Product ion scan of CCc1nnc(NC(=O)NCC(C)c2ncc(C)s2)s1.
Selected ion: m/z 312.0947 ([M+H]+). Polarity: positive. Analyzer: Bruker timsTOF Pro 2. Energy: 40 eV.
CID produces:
#m/z (Th);INTENSITY;label
183.059;61;C8H11N2OS+
157.080;11;C7H13N2S+
156.023;46;C5H6N3OS+
142.049;6;
140.053;100;C7H10NS+
130.044;19;C4H8N3S+
128.053;44;C6H10NS+
127.045;15;C6H9NS+
126.038;3;C6H8NS+
113.017;9;C4H5N2S+
112.022;9;C5H6NS+
73.011;8;
Ion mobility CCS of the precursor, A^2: 171.5
